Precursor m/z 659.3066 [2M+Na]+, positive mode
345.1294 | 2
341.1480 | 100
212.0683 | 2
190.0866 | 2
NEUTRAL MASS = 318.1580
FORMULA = C17H22N2O4
SMILES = Cc1ccc(C(=O)N(C)CC(=O)N2CCCC(C(=O)O)C2)cc1
INSTRUMENT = Bruker timsTOF Pro 2
COLLISION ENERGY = 40 eV
CCS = 250.9
